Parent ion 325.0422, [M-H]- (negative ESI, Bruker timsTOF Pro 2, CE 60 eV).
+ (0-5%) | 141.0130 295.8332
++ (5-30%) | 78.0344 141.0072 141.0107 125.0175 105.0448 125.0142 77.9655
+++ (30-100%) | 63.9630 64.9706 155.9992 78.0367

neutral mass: 326.0492
formula: C14H15ClN2O3S
groups: methoxy, sulfonamide, benzene ring, pyridine, aryl chloride
smiles: COc1cc(C)c(Cl)cc1S(=O)(=O)NCc1ccncc1
name: 5-chloro-2-methoxy-4-methyl-N-[(pyridin-4-yl)methyl]benzene-1-sulfonamide
